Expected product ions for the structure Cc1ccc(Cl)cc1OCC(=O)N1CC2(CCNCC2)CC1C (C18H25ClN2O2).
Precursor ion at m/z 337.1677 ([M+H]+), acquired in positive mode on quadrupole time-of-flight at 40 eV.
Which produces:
strong (>30%): 82.066 96.081 109.092 110.097 124.112 138.128 140.107 153.115 153.139 155.026 337.169
medium (5-30%): 165.139
CCS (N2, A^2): 182.0
